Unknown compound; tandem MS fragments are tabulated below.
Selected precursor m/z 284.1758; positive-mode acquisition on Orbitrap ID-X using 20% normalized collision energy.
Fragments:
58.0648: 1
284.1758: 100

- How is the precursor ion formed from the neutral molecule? [M+H]+
- Exact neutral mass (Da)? 283.1685
- From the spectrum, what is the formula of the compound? C17H21N3O
- Detected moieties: amide; tertiary amine; nitrile; benzene ring; piperidine
- Give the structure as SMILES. CN1CCCC2CN(C(=O)c3cccc(C#N)c3)CCC21
